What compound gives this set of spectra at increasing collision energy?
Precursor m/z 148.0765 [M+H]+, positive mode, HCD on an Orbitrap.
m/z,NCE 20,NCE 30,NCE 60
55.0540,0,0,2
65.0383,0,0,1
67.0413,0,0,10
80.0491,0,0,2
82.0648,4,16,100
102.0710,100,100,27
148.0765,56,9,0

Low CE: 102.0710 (C5H9FN+) most intense. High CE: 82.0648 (C5H8N+) most intense.
1. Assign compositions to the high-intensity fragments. 102.0710 C5H9FN+, 82.0648 C5H8N+
2. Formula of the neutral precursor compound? C6H10FNO2
3. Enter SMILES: CN1CC(F)CC1C(=O)O
